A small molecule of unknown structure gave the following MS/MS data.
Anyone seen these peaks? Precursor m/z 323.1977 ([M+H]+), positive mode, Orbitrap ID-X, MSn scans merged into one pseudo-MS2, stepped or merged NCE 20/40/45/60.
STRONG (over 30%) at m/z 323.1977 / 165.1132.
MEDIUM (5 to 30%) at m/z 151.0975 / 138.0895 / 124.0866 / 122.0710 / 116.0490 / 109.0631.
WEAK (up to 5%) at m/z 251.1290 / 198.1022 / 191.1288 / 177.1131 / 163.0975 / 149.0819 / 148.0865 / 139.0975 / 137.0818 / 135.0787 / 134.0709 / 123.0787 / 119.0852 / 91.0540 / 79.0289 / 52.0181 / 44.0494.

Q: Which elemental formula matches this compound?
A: C18H22N6
Q: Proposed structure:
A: CN(C)c1ccc(N2CCN(Cc3ccc(C#N)cc3)CC2)nn1
